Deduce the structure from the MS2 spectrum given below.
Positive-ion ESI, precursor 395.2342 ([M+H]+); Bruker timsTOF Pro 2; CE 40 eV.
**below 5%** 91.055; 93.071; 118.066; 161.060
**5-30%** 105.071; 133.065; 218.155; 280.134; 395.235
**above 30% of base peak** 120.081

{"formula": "C24H30N2O3", "smiles": "CC1CN(Cc2ccccc2CNC(=O)C2COc3ccccc3C2)CC(C)O1"}
